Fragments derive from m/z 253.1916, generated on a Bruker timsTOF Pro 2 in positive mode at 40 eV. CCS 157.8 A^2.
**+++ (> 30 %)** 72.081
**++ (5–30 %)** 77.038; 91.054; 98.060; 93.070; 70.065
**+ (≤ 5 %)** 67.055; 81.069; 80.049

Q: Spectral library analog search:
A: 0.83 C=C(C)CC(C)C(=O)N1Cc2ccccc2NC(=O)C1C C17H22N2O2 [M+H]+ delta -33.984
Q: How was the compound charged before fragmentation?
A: [M+H]+
Q: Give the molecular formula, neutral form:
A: C14H24N2O2
Q: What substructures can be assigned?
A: urea
Q: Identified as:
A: 3-cyclopropyl-1-{3-ethoxyspiro[3.3]heptan-1-yl}-3-methylurea
Q: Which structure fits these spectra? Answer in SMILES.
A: CCOC1CC(NC(=O)N(C)C2CC2)C12CCC2
